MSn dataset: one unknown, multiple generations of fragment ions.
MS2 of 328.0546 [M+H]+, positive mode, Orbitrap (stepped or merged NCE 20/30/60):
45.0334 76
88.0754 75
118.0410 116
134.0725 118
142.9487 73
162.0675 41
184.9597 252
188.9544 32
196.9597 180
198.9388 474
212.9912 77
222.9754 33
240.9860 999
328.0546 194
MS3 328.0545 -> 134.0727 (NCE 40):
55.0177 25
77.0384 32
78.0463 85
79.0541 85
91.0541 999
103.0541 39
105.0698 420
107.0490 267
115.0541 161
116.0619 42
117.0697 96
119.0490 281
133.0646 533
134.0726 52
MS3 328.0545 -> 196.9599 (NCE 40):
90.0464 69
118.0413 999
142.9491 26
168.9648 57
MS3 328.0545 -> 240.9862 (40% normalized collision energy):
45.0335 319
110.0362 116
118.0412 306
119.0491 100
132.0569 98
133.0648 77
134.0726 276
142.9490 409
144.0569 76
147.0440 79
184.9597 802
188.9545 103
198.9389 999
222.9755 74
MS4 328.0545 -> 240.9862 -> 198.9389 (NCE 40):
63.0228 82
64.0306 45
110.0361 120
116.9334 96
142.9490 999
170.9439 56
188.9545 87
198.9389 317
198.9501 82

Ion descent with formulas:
C14H19BrNO3+ -(C5H9BrNO2)-> C9H10O+
C14H19BrNO3+ -(C6H13NO2)-> C8H6BrO+
C14H19BrNO3+ -(C4H9NO)-> C10H10BrO2+ -(C3H6)-> C7H4BrO2+
- Based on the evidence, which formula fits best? C14H18BrNO3
- In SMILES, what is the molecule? C1CN(C(=O)c2cc(Br)ccc2OCCC)CCO1
